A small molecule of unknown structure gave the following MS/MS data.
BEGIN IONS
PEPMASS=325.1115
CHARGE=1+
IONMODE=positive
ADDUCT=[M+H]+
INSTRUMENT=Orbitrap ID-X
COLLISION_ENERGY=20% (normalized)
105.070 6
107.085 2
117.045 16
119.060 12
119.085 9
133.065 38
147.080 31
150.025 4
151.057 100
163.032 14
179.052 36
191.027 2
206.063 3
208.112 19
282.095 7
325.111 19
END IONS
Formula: C17H16N4OS
Smiles: c1(-n2nnnc2SCC(=O)c2cc(C)ccc2C)ccccc1
